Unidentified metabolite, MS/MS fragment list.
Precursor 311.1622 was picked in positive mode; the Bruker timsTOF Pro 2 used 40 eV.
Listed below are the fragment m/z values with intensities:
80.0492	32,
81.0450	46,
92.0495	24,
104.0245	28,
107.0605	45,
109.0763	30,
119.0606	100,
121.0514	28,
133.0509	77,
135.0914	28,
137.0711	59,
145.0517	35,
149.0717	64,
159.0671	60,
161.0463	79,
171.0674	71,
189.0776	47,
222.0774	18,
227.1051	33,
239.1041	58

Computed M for [M+H]+: 311.1622 - 1.0073 = 310.1549
Accurate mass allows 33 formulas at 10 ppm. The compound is C16H18N6O (+2.3 ppm, 11 rings plus double bonds).
Fragment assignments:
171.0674 C9H7N4+, loss of C7H12N2O
161.0463 C7H5N4O+, loss of C9H14N2
159.0671 C8H7N4+, loss of C8H12N2O
149.0717 C8H9N2O+, loss of C8H10N4
137.0711 C7H9N2O+, loss of C9H10N4
133.0509 C6H5N4+, loss of C10H14N2O
119.0606 C7H7N2+, loss of C9H12N4O
Cleaved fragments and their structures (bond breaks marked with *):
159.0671 *CCC(*)Nc1cncc(C#N)n1
137.0711 *C1CCOC1c1cnn(*)c1
133.0509 *C(*)Nc1cncc(C#N)n1
119.0606 *c1cnn(CC2CC2)c1
Top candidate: 6-{[(2R,3S)-2-[1-(cyclopropylmethyl)-1H-pyrazol-4-yl]oxolan-3-yl]amino}pyrazine-2-carbonitrile, C16H18N6O, SMILES n1cc(C#N)nc(NC2CCOC2c2cnn(CC3CC3)c2)c1
Stereochemistry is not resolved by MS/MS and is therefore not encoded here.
